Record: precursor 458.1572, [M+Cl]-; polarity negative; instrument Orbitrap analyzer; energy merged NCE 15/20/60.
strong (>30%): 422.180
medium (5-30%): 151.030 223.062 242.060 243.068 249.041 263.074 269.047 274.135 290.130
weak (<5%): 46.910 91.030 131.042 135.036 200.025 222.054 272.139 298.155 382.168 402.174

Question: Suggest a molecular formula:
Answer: C20H24F3N5O2
Question: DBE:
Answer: 10
Question: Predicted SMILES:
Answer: c1nn(C)c(C(F)F)c1C(=O)Nc1cc(NC(=O)CN2CCCCC2C)ccc1F
